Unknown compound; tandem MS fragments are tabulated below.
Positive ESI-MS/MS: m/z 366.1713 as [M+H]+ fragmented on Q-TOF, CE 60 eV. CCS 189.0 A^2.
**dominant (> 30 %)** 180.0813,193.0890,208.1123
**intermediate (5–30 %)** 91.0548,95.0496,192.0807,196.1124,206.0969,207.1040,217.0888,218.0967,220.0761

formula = C22H23NO4
smiles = c12ccccc1CCc1ccccc1N2C(=O)COC(=O)C1(O)CCCC1
